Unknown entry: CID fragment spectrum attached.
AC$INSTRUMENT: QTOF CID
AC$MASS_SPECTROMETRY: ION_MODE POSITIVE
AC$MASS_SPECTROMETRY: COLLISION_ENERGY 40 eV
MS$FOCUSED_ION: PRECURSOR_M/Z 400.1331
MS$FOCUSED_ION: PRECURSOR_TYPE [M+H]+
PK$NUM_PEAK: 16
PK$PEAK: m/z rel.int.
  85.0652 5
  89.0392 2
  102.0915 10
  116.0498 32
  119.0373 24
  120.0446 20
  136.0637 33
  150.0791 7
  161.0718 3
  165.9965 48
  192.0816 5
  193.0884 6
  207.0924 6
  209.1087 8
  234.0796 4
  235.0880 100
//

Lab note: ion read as [M+H]+, so M = 400.1331 - 1.0073 = 399.1258 Da.
Formula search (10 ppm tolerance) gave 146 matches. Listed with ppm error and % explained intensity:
C13H21N9O2S2 -0.3 ppm, 100%
C19H19FN5O2P -0.5 ppm, 100%
C20H19ClFN5O -1.0 ppm, 100%
C20H21N3O4S +1.4 ppm, 100%
C10H19F2N9O4S +2.4 ppm, 99%
On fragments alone C20H21N3O4S and C13H21N9O2S2 are a draw. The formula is C20H21N3O4S (+1.4 ppm, RDBE 12).
Major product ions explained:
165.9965 C7H4NO2S+, loss of C13H18N2O2
161.0718 C9H9N2O+, loss of C11H13NO3S
150.0791 C8H10N2O+, loss of C12H12NO3S
136.0637 C7H8N2O+, loss of C13H14NO3S
120.0446 C7H6NO+, loss of C13H16N2O3S
119.0373 C7H5NO+, loss of C13H17N2O3S
116.0498 C8H6N+, loss of C12H16N2O4S
102.0915 C5H12NO+, loss of C15H10N2O3S
85.0652 C5H9O+, loss of C15H13N3O3S
Fragmentation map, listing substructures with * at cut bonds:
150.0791 *CNC(=O)c1ccccc1N*
136.0637 *NC(=O)c1ccccc1N*
116.0498 *Cc1ccccc1C#N
102.0915 *NCC1CCCO1
Spectrum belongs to 2-[(2-cyanophenyl)methanesulfonamido]-N-[(oxolan-2-yl)methyl]benzamide (C20H21N3O4S); structure given as N#Cc1ccccc1CS(=O)(=O)Nc1ccccc1C(=O)NCC1CCCO1.
